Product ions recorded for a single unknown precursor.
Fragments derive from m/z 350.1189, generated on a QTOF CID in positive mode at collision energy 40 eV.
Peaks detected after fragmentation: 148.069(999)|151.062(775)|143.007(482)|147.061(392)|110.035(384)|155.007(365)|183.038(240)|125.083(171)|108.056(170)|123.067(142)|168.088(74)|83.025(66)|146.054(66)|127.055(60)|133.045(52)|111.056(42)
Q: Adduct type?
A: [M+H]+
Q: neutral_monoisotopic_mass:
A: 349.1106
Q: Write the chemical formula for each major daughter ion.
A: 183.038 C10H9ClF+, 168.088 C6H10N5O+, 155.007 C8H5ClF+, 151.062 C6H7N4O+, 148.069 C10H9F+, 147.061 C10H8F+, 143.007 C7H5ClF+, 83.025 C3H3N2O+
Q: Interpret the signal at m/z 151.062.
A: C6H7N4O+
Q: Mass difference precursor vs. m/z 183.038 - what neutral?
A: C6H9N5O
Q: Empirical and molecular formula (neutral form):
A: C16H17ClFN5O
Q: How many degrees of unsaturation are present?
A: 10
Q: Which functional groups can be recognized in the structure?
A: urea, benzene ring, aryl fluoride, aryl chloride
Q: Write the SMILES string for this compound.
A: O=C(NCC1(c2ccc(F)cc2Cl)CC1)N1CCn2ncnc2C1
